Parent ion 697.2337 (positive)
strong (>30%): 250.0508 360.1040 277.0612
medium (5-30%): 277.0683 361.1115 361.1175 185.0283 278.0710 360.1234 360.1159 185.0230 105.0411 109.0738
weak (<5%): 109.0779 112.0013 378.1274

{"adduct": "[2M+Na]+", "formula": "C14H19N5O3S", "smiles": "CCOc1ccc(S(=O)(=O)NC(C)c2nnnn2C2CC2)cc1", "instrument": "Bruker timsTOF Pro 2", "collision_energy": "60 eV", "ccs": "270.9"}
